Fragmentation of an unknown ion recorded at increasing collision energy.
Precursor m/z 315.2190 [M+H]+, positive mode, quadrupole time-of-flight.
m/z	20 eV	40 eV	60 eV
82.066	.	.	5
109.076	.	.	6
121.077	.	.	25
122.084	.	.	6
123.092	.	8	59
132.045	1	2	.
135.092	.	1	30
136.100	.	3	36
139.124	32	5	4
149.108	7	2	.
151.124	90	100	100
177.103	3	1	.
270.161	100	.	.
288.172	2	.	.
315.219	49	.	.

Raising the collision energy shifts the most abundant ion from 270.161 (C16H20N3O+) to 151.124 (C9H15N2+).
- Formula: C18H26N4O
- Which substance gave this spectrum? 3-{[(3,5-diethyl-1-methyl-1H-pyrazol-4-yl)methyl]amino}-N,N-dimethylbenzamide
- SMILES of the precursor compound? CCc1nn(C)c(CC)c1CNc1cccc(C(=O)N(C)C)c1
